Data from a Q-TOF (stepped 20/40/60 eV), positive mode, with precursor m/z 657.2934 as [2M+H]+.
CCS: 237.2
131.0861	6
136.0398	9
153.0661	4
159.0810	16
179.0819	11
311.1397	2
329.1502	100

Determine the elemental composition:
C18H20N2O4
Assigned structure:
CC(NC(=O)c1ccn(C)c(=O)c1)C(Cc1ccccc1)C(=O)O
